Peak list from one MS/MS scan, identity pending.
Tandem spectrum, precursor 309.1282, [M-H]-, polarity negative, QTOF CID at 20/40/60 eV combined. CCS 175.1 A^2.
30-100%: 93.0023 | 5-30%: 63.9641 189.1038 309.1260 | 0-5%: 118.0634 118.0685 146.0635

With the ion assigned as [M-H]-, the free molecule has mass 309.1282 + 1.0073 = 310.1355.
The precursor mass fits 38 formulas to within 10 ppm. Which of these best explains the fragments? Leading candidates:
C15H22N2O3S +1.2 ppm, 100%
C13H27O4PS -4.2 ppm, 97%
C9H23N6O2PS +4.5 ppm, 100%
C14H27ClO3S -4.7 ppm, 97%
C8H19FN8O2S +6.1 ppm, 100%
Equal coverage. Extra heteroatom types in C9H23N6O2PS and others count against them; C15H22N2O3S stands (+1.2 ppm, RDBE 6).
MS2 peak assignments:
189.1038 C11H13N2O-, loss of C4H8O2S
93.0023 C2H5O2S-, loss of C13H16N2O
63.9641 O2S-, loss of C15H21N2O
Annotated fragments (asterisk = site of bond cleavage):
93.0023 *S(=O)(=O)CC
Note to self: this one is O=C(CN1CC(S(=O)(=O)CC)C1)NCc1cccc(C)c1, C15H22N2O3S.
